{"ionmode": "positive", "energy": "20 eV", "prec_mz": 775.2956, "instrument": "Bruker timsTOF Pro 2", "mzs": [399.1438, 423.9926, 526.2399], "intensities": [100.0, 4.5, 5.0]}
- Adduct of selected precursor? [2M+Na]+
- Which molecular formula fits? C21H20N4O3
